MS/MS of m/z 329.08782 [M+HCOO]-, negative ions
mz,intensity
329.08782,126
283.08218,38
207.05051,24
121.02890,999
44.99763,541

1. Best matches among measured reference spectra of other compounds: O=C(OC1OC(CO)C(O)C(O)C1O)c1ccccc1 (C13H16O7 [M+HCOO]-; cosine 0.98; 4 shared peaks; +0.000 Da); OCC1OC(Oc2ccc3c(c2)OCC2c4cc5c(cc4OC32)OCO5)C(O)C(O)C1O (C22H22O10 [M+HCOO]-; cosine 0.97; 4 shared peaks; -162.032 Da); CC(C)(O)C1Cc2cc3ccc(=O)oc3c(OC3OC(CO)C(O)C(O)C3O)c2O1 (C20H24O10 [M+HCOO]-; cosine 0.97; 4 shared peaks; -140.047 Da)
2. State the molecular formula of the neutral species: C13H16O7
3. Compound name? Helicin
4. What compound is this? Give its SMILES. OC1C(Oc2ccccc2C=O)OC(CO)C(O)C1O
5. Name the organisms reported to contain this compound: Crepis foetida
6. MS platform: Orbitrap ID-X
7. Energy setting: NCE 15
